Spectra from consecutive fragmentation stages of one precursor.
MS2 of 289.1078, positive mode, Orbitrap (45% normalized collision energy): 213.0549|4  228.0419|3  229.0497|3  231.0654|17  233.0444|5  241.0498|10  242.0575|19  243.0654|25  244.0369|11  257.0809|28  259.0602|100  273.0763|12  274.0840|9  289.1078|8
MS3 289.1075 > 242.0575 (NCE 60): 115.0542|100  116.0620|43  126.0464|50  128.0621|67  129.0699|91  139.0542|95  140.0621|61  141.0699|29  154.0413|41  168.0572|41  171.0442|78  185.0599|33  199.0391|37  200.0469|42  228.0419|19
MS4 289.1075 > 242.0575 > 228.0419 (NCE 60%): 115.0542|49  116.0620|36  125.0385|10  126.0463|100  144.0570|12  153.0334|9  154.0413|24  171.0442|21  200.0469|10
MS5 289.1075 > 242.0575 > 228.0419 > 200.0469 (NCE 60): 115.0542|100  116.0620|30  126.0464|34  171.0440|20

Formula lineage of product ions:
C16H17O5+ -(C2H7O)-> C14H10O4+ -(CH2)-> C13H8O4+ -(CO)-> C12H8O3+
1. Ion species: [M+H]+
2. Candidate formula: C16H16O5
3. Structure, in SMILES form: COc1c2c(c(OC)c3oc(=O)ccc13)OC(C)(C)C=C2
4. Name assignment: Racemosin
